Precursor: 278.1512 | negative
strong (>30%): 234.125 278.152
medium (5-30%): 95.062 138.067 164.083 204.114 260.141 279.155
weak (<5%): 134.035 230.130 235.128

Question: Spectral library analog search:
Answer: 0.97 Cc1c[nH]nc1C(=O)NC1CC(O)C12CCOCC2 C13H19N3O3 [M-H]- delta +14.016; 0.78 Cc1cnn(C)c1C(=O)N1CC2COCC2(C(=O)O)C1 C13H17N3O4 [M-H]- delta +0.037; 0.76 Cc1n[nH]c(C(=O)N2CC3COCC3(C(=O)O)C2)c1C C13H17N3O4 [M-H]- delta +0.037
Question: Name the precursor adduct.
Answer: [M-H]-
Question: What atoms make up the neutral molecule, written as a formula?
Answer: C14H21N3O3
Question: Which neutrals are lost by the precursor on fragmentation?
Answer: H2O (water) to 260.141
Question: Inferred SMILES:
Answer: Cc1[nH]nc(C(=O)NC2CC(O)C23CCOCC3)c1C
Question: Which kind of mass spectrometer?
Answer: Bruker timsTOF Pro 2
Question: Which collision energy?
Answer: stepped 20/40/60 eV
Question: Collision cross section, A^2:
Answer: 171.4
